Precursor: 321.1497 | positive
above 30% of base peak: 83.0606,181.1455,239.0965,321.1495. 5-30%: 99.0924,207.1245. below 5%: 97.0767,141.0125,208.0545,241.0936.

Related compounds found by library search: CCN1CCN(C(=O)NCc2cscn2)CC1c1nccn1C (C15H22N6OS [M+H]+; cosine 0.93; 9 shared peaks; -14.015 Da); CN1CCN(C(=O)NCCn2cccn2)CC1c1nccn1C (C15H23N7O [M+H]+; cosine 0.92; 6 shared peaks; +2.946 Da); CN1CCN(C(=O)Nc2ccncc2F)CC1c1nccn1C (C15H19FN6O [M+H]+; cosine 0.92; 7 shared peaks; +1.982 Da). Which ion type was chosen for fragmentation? [M+H]+. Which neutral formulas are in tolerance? C15H26Cl2N2O (+0.6 ppm), C14H20N6OS (+1.5 ppm), C11H21FN6O2S (-2.0 ppm), C15H22F2O5 (-3.5 ppm); 41 CHNOPSFCl formulas within 10 ppm. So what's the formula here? C14H20N6OS. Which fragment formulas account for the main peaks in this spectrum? 239.0965 C10H15N4OS+; 207.1245 C10H15N4O+; 181.1455 C9H17N4+; 99.0924 C5H11N2+; 83.0606 C4H7N2+. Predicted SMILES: CN1CCN(C(=O)NCc2cscn2)CC1c1nccn1C. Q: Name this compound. 4-methyl-3-(1-methyl-1H-imidazol-2-yl)-N-[(1,3-thiazol-4-yl)methyl]piperazine-1-carboxamide. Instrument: Bruker timsTOF Pro 2. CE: 20 eV. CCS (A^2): 171.0.
